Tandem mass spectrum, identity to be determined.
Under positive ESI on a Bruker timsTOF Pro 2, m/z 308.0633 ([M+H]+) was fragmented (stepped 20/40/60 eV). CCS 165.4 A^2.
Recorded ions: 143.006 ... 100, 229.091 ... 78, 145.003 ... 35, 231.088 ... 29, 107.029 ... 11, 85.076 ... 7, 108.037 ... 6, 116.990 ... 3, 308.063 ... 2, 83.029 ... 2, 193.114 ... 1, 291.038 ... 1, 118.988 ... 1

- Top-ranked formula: C11H15ClFN3O2S
- Functional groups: tertiary amine, sulfonamide, benzene ring, piperazine, aryl fluoride, aryl chloride
- Best-matching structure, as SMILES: NS(=O)(=O)N1CCN(Cc2ccc(Cl)c(F)c2)CC1
- Which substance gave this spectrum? 4-[(4-chloro-3-fluorophenyl)methyl]piperazine-1-sulfonamide
